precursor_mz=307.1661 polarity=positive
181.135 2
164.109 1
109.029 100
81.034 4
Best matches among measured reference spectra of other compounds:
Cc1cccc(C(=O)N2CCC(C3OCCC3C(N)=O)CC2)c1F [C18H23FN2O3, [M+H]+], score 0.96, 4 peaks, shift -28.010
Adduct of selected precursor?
[M+H]+
Possible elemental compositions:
C14H27O5P (-2.6 ppm), C16H22N2O4 (+2.8 ppm), C14H24F2N2OS (+3.5 ppm), C16H22F4O (-6.1 ppm), C16H23ClN4 (-7.5 ppm); 25 CHNOPSFCl formulas within 10 ppm
Give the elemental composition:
C16H22N2O4
Which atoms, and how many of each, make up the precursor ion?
C16H23N2O4+
Degrees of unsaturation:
7
Proposed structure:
Cc1cc(C(=O)N2CCC(C3OCCC3C(N)=O)CC2)co1
MS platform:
Bruker timsTOF Pro 2
Energy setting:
40 eV
Collision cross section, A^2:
169.5
